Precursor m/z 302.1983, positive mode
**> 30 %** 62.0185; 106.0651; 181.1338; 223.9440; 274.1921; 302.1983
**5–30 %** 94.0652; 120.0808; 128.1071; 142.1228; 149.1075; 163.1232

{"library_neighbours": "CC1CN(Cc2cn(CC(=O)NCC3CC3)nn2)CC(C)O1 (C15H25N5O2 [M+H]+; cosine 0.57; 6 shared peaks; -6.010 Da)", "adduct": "[M+H]+", "formula": "C16H23N5O", "smiles": "COC1CCN(Cc2cn(CCc3ccccn3)nn2)CC1", "instrument": "Orbitrap ID-X", "collision_energy": "NCE 20%"}
